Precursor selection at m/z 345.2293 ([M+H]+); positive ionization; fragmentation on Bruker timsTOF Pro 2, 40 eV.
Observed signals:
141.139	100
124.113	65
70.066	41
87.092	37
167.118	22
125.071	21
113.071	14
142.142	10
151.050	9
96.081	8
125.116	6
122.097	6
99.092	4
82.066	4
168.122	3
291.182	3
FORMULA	C19H28N4O2
SMILES	c1cnc(OCC2CC2)cc1CNC(=O)NC1CCN(CC2CC2)C1
